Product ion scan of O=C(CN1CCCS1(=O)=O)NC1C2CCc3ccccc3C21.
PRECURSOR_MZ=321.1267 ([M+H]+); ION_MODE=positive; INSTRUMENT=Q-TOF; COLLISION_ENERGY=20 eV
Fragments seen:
**over 30%** 143.086
**5 to 30%** 134.027, 99.093, 128.062
**up to 5%** 127.055
Ion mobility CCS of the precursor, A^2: 168.1
